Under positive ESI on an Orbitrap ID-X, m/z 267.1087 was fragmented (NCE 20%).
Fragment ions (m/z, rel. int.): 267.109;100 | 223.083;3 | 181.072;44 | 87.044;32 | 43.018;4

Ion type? [M+H]+. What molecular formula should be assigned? C11H14N4O4. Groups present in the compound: imidazole, pyrimidine. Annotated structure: Cn1c(=O)c2c(ncn2CC2OCCO2)n(C)c1=O. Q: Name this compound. Doxofylline.
